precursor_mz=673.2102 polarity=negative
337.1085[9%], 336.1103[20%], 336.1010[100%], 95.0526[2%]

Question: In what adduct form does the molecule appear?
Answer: [2M-H]-
Question: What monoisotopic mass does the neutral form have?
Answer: 337.1096
Question: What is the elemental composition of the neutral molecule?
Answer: C15H19N3O4S
Question: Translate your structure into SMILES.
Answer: Cc1nc(S(=O)(=O)Nc2cccc(CCCC(=O)O)c2)cn1C
Question: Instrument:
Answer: Bruker timsTOF Pro 2
Question: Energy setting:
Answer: 40 eV
Question: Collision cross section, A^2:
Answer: 245.5
